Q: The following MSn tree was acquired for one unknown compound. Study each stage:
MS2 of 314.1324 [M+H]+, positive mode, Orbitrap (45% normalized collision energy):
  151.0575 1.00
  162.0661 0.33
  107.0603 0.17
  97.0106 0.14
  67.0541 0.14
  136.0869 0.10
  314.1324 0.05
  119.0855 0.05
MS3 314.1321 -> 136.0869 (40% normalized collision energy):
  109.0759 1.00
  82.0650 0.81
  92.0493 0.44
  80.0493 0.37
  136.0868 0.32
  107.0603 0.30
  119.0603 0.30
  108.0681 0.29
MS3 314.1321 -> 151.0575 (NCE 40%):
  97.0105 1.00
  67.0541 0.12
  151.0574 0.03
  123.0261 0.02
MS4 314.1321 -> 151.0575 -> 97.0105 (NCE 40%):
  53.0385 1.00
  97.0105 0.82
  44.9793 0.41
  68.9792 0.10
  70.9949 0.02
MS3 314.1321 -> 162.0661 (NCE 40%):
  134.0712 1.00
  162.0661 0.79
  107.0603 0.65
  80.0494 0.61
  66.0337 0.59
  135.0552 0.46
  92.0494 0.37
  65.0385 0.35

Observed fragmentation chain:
C17H20N3OS+ -(C10H10OS)-> C7H10N3+
C17H20N3OS+ -(C8H9N3O)-> C9H11S+ -(C4H6)-> C5H5S+
C17H20N3OS+ -(C9H12S)-> C8H8N3O+
{"formula": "C17H19N3OS", "smiles": "O=C(N1CCc2ncncc2C1)C1(c2cccs2)CCCC1"}
